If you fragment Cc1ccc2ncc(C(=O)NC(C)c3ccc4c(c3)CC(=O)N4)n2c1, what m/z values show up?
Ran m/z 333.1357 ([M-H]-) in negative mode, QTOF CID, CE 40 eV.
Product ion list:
Large: [131.0616; 158.0614]
Medium: [157.0524]
Ion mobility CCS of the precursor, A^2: 188.9
